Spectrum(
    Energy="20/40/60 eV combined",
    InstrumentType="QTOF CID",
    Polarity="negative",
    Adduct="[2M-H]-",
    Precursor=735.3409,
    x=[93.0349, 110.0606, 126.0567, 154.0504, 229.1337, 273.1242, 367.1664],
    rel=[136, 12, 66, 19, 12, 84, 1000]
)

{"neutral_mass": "368.1736", "formula": "C21H24N2O4", "precursor_ion": "C42H47N4O8-", "fragments": "367.1664 C21H23N2O4-; 273.1242 C15H17N2O3-; 126.0567 C6H8NO2-; 93.0349 C6H5O-", "smiles": "O=C(CN1CCCC1C(=O)O)NCc1ccccc1COc1ccccc1", "name": "(2R)-1-[({[2-(phenoxymethyl)phenyl]methyl}carbamoyl)methyl]pyrrolidine-2-carboxylic acid"}
